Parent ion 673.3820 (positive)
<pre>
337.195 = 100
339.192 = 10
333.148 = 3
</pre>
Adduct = [2M+H]+
Neutral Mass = 336.1871
Formula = C18H28N2O2S
Fragments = 337.195 C18H29N2O2S+
Rdbe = 6
Instrument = Bruker timsTOF Pro 2
Collision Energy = 20 eV
Ccs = 264.3
